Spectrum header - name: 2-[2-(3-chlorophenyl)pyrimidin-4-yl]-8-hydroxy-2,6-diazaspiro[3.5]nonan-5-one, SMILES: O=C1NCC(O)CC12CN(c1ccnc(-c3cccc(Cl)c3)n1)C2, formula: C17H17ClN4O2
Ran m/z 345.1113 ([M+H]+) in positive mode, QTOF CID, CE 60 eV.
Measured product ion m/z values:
218.049 47 C11H9ClN3+
206.049 4 C10H9ClN3+
189.022 100 C10H6ClN2+
162.011 17
155.061 2 C10H7N2+
152.027 5
138.011 16
111.000 2 C6H4Cl+
81.046 5 C4H5N2+
